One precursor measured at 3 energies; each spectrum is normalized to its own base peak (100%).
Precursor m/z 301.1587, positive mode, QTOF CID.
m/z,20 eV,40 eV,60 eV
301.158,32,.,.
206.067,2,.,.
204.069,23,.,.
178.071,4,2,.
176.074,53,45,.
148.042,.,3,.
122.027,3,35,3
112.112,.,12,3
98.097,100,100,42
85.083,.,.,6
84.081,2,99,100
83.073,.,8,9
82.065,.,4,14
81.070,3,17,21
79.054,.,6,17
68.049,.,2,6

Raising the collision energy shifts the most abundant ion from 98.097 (C6H12N+) to 84.081 (C5H10N+).
- Which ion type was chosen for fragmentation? [M+H]+
- Determine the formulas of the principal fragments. 204.069 C8H14NO3S+; 176.074 C7H14NO2S+; 122.027 C3H8NO2S+; 112.112 C7H14N+; 98.097 C6H12N+; 84.081 C5H10N+; 82.065 C5H8N+; 81.070 C6H9+
- Suggest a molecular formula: C14H24N2O3S
- Proposed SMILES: CCS(=O)(=O)N1CCCC(C(=O)NC2(C3CC3)CC2)C1
- What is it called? N-{[1,1'-bi(cyclopropane)]-1-yl}-1-(ethanesulfonyl)piperidine-3-carboxamide
